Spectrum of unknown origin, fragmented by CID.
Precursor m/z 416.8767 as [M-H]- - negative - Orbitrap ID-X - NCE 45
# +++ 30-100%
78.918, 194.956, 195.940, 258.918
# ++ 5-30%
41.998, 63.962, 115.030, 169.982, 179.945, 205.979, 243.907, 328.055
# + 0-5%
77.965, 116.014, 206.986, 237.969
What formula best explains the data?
C13H8BrClN2O3S2
Structure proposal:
N#Cc1cc(Br)cc(S(=O)(=O)NC(=O)Cc2ccc(Cl)s2)c1
